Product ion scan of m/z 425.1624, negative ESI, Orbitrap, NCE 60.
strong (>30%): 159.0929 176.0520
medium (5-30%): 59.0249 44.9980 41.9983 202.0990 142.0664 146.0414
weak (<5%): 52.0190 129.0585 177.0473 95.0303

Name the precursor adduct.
[M+HCOO]-
Best-fit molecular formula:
C21H21FN4O2
Write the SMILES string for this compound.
O=C(NCCc1c[nH]c2ccccc12)NC1CC(=O)N(c2ccc(F)cc2)C1
